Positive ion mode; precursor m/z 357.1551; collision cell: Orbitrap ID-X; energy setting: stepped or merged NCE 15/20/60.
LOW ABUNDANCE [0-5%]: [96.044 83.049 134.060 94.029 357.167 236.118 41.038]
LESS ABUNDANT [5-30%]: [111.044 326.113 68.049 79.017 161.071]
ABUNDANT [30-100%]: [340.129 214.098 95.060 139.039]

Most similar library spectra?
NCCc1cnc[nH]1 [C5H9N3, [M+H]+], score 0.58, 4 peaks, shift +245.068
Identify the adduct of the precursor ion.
[M+NH4]+
Empirical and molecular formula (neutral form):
C18H17N3O4
What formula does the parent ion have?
C18H21N4O4+
Exercise: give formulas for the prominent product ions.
340.129 C18H18N3O4+, 214.098 C12H12N3O+, 139.039 C7H7O3+
What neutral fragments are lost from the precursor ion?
H3N (ammonia from the adduct) to 340.129
Structure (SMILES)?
c1(C(=O)OC)ccc(Cn2nc(C3CC3)n(-c3ccccc3)c2=O)o1
